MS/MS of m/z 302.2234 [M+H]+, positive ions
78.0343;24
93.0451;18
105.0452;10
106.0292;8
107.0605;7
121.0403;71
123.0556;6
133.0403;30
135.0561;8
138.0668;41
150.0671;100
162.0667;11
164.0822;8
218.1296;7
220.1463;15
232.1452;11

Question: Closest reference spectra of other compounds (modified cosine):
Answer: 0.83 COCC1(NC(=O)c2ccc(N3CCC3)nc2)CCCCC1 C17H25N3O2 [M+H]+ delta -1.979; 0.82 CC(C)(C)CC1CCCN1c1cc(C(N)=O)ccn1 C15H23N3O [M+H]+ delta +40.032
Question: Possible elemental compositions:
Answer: C15H28FN3O2 (-1.4 ppm), C18H27N3O (+2.4 ppm), C8H25F2N9O (+3.7 ppm), C11H24FN9 (+7.5 ppm), C15H31N3OS (-8.8 ppm); 8 CHNOPSFCl formulas within 10 ppm
Question: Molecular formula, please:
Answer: C18H27N3O
Question: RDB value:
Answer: 7
Question: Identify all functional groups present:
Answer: amide; pyridine
Question: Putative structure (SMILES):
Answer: O=C(NC1CCCCC1)c1ccc(N2CCCCCC2)nc1
Question: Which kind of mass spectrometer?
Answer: Bruker timsTOF Pro 2
Question: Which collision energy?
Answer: 60 eV
Question: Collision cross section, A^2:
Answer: 185.7
